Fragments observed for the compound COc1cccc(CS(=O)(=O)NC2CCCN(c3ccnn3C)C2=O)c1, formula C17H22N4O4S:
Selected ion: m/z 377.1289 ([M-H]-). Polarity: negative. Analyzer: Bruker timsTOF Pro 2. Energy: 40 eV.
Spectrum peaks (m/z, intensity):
63.9623 26
78.9739 22
121.0663 206
124.0759 97
166.0197 29
185.0297 108
191.0961 49
194.0618 999
